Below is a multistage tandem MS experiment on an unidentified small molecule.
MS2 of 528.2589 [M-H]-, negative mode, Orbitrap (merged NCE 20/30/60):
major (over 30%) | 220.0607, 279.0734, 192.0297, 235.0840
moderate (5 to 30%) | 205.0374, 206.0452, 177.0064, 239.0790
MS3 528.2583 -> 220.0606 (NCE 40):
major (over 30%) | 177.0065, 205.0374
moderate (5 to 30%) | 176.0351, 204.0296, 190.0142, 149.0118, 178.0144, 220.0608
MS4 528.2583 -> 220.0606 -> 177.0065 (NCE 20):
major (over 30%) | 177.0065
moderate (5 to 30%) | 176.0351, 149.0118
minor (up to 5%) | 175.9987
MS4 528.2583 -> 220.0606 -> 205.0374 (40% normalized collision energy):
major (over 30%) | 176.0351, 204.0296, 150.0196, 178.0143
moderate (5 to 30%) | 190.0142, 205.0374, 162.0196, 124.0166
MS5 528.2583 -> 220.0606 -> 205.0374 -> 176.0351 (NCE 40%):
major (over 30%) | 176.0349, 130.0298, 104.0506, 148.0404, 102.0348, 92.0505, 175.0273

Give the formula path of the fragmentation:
C29H38NO8- -(C18H28O4)-> C11H10NO4- -(C3H7)-> C8H3NO4-
C29H38NO8- -(C18H28O4)-> C11H10NO4- -(CH3)-> C10H7NO4- -(CHO)-> C9H6NO3-
1. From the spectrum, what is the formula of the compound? C29H39NO8
2. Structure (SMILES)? O=C1c2cc(OC)c(OCC=C(C)CCC=C(C)CCC=C(C)C)c(O)c2CN1C(CCC(=O)O)C(=O)O
